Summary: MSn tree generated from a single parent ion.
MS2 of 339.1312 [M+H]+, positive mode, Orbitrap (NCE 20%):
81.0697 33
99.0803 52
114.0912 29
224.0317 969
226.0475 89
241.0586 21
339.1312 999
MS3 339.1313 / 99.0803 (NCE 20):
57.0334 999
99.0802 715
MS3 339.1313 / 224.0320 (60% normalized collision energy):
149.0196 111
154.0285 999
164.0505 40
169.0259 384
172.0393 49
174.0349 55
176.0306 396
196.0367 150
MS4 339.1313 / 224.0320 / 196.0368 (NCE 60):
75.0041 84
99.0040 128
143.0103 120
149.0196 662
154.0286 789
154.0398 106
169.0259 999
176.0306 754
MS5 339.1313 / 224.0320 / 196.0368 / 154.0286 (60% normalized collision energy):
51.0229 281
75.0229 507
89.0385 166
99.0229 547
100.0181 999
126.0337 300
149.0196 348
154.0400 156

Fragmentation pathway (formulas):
C17H18F3N2O2+, minus C11H7F3N2O gives C6H11O+
C17H18F3N2O2+, minus C6H13NO gives C11H5F3NO+, minus CO gives C10H5F3N+
1. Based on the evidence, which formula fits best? C17H17F3N2O2
2. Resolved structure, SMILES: O=C(NCC1CCCOC1)c1cnc2ccccc2c1C(F)(F)F
